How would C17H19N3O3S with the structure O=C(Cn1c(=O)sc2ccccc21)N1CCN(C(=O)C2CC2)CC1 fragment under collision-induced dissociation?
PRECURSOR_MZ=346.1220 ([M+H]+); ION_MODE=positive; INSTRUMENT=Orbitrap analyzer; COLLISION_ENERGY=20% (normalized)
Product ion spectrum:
over 30%: 192.011 / 164.016 | 5 to 30%: 278.096 / 69.033 / 155.118 / 346.122
